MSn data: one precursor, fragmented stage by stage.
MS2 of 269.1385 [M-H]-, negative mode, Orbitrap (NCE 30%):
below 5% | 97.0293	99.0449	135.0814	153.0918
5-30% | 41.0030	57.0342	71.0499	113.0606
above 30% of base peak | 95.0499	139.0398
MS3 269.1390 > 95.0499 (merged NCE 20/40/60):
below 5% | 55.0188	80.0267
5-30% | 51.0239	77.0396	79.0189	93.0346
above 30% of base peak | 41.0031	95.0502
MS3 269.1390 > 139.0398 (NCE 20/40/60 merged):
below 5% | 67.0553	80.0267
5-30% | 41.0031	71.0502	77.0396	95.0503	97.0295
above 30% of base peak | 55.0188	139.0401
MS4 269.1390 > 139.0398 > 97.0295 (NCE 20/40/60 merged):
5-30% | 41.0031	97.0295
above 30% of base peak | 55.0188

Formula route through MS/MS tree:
C14H21O5- -(C8H14O4)-> C6H7O-
C14H21O5- -(C7H14O2)-> C7H7O3- -(C2H2O)-> C5H5O2-
Question: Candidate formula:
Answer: C14H22O5
Question: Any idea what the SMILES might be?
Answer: Cc1c(O)cc(CC(O)C(C)C(O)C(C)C)oc1=O
